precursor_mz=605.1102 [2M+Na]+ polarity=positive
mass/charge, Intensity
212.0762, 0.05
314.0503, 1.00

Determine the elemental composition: C11H17NO4S2. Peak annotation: 314.0503 C11H17NNaO4S2+. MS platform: Bruker timsTOF Pro 2. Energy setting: stepped 20/40/60 eV. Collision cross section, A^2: 278.1.
